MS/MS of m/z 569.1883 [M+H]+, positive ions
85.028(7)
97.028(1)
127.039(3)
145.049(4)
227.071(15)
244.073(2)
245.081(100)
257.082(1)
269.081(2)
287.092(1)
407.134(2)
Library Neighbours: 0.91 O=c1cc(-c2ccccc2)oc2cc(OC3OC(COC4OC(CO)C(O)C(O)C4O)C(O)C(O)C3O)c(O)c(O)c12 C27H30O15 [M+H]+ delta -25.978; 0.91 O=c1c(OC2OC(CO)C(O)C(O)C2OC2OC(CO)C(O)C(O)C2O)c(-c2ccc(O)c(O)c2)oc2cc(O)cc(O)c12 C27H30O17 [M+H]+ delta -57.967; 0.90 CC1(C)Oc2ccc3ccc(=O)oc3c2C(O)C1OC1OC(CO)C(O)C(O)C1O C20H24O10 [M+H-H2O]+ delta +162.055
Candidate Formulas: C23H37Cl2F3O8 (-1.3 ppm), C26H32O14 (+3.2 ppm), C23H27ClF6N6O2 (+3.9 ppm), C16H30F2N6O14 (+3.9 ppm), C23H36Cl2FN4O5P (+4.5 ppm); 330 CHNOPSFCl formulas within 5 ppm
Formula: C26H32O14
Fragments: 245.081 C14H13O4+, 227.071 C14H11O3+, 145.049 C6H9O4+, 85.028 C4H5O2+
Class: Stilbene glycosides
Name: Mulberroside A
Smiles: OC1C(CO)OC(Oc2cc(O)cc(C=Cc3ccc(OC4OC(CO)C(O)C(O)C4O)cc3O)c2)C(O)C1O
Main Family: Moraceae
Instrument: Orbitrap ID-X
Collision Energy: NCE 20
